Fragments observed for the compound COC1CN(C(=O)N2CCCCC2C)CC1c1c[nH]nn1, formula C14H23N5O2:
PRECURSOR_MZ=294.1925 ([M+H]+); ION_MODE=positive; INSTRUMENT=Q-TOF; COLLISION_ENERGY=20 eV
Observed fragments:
98.097: 3; 100.112: 6; 126.092: 100; 195.088: 30; 266.187: 3; 294.193: 53
